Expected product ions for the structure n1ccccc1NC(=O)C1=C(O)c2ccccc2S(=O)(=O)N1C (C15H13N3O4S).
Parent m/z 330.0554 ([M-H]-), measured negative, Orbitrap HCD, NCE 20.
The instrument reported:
131.0370  23.2 = C8H5NO-, 146.0603  99.6 = C9H8NO-, 162.0664  20.6 = C8H8N3O-, 168.9956  15.6, 192.0115  5.7 = C9H6NO2S-, 210.0220  32.4 = C9H8NO3S-, 266.0922  100.0 = C15H12N3O2-, 330.0543  14.3 = C15H12N3O4S-
